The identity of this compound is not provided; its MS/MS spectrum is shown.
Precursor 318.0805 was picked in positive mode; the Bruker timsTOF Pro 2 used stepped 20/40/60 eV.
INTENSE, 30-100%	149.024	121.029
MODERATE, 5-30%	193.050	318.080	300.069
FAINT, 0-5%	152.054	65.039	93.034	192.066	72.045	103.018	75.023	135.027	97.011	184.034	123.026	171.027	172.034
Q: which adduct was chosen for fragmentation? [M+H]+. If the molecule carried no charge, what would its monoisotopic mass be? 317.0722. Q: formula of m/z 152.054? C8H10NS+. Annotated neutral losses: H2O (water) to 300.069. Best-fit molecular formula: C16H15NO4S. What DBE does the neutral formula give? 10. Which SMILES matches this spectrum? O=C(O)c1cccc(C(=O)N2CCOC(c3ccsc3)C2)c1.
